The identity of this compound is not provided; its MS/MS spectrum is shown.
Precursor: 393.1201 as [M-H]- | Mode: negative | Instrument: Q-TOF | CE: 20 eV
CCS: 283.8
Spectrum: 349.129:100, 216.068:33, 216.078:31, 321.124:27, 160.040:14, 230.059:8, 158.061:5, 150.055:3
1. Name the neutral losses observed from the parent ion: CO2 (carbon dioxide) to 349.129
2. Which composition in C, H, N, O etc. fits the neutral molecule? C20H18N4O5
3. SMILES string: Cc1c(C(=O)NC(C(=O)O)c2ccccc2)nnn1-c1ccc2c(c1)OCCO2
